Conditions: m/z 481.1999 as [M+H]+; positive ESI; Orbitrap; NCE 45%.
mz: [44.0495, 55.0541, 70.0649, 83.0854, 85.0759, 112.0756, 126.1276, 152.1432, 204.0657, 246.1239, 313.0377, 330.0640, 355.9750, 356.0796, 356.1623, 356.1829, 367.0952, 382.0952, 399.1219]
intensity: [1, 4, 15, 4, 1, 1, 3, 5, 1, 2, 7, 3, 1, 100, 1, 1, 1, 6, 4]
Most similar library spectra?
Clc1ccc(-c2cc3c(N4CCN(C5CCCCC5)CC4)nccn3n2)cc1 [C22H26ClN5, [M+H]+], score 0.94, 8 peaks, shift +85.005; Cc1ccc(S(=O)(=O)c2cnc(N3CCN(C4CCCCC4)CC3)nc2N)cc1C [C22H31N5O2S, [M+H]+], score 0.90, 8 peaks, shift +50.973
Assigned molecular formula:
C26H29ClN4O3
Substructure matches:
ester, methoxy, tertiary amine, benzene ring, piperazine, pyrimidine, aryl chloride
Can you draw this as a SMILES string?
c1(C(=O)OC)ccc2c(=O)n(-c3ccc(Cl)cc3)c(N3CCN(C4CCCCC4)CC3)nc2c1
